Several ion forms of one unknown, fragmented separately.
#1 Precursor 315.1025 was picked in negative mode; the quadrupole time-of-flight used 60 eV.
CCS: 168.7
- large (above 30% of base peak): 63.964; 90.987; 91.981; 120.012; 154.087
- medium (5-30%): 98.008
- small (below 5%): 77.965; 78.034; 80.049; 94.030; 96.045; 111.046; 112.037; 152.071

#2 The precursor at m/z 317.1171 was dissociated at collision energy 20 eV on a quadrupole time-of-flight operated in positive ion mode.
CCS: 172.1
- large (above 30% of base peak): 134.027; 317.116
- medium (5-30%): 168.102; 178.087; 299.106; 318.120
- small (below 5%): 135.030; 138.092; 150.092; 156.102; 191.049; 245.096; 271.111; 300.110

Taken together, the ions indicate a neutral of 316.1098 from 315.1025 as [M-H]-, 316.1098 from 317.1171 as [M+H]+.
formula: C13H20N2O5S
fragments: from the [M+H]+ precursor, 299.106 C13H19N2O4S+; 178.087 C10H12NO2+; 168.102 C9H14NO2+; 150.092 C9H12NO+; 134.027 C4H8NO2S+
name: (3R,4R)-4-cyclopropyl-1-[2-(1,1-dioxo-1lambda6,2-thiazolidin-2-yl)acetyl]pyrrolidine-3-carboxylic acid
smiles: C1C(C(=O)O)C(C2CC2)CN1C(=O)CN1CCCS1(=O)=O
